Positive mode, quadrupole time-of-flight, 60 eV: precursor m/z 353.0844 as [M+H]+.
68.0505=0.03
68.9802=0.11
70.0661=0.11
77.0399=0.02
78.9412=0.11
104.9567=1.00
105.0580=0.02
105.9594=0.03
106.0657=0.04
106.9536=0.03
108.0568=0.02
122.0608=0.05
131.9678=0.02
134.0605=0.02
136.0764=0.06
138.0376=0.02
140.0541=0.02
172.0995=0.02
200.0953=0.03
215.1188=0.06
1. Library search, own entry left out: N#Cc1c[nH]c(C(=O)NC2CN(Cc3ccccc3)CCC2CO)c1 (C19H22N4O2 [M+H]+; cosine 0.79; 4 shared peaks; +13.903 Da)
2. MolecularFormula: C15H17ClN4O2S
3. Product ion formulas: 215.1188 C13H15N2O+, 136.0764 C8H10NO+, 122.0608 C7H8NO+, 106.0657 C7H8N+, 70.0661 C4H8N+
4. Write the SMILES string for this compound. COc1ccc(NC(=O)C2CCCN2Cc2nnsc2Cl)cc1
